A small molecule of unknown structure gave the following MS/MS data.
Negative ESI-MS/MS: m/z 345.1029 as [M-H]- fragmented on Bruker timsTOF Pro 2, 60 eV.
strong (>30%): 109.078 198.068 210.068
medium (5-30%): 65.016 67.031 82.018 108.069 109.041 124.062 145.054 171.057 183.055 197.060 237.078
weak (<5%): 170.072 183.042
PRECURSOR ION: C16H17N4O3S-
FORMULA: C16H18N4O3S
GROUPS: aniline nitrogen, sulfonamide, benzene ring, pyridine, imidazole
SMILES: Cc1cc2cc(NS(=O)(=O)c3cn(C(C)C)cn3)ccc2[nH]c1=O
